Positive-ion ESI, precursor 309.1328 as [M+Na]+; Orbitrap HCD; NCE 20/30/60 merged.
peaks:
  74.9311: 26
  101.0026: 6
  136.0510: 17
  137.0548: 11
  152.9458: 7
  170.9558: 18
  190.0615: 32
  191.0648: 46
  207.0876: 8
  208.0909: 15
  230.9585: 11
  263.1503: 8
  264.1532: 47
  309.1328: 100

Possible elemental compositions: C15H18N4O2 (+2.1 ppm), C15H26OS2 (+3.7 ppm), C14H23ClN2O2 (-4.3 ppm); 11 CHNOPSFCl formulas within 5 ppm
Formula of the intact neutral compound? C15H18N4O2
Major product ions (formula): 136.0510 C6H6N3O+; 101.0026 C7HO+
Proposed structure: c1c(C(=O)N2CCCCc3cc(OC)ccc32)nnn1C
